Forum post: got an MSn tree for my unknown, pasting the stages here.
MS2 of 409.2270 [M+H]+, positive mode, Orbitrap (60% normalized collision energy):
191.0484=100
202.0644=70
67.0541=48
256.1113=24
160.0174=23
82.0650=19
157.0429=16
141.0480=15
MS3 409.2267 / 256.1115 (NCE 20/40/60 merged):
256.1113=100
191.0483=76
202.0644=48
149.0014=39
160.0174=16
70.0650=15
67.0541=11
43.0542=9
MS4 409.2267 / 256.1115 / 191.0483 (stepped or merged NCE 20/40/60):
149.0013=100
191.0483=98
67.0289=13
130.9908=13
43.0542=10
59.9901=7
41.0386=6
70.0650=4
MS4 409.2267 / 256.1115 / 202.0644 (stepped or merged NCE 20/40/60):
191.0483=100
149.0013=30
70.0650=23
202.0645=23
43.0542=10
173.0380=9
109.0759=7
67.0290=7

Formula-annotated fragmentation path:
C20H33N4O3S+, minus C9H15NO gives C11H18N3O2S+, minus C4H6 gives C7H12N3O2S+
Formula	C20H32N4O3S
Smiles	CC(C)n1cnc(S(=O)(=O)N2CCC(C(=O)NCCC3=CCCCC3)CC2)c1
Name	N-[2-(CYCLOHEX-1-EN-1-YL)ETHYL]-1-{[1-(PROPAN-2-YL)-1H-IMIDAZOL-4-YL]SULFONYL}PIPERIDINE-4-CARBOXAMIDE
